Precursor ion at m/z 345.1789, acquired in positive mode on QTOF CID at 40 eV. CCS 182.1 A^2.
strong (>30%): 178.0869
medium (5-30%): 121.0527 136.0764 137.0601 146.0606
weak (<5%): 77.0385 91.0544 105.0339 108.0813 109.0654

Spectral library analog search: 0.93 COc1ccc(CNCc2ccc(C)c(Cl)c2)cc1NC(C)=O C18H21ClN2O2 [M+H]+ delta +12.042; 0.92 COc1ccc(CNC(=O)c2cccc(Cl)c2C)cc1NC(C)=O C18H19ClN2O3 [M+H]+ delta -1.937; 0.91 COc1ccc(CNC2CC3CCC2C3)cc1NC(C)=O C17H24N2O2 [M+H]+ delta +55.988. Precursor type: [M+H]+. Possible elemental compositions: C12H21FN8O3 (-1.3 ppm), C17H23F3N2O2 (+1.3 ppm), C12H26F2N4O3S (+6.6 ppm); 51 CHNOPSFCl formulas within 10 ppm. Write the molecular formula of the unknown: C17H23F3N2O2. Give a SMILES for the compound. N(C(C)=O)c1cc(CNC2CCCC(C(F)(F)F)C2)ccc1OC.
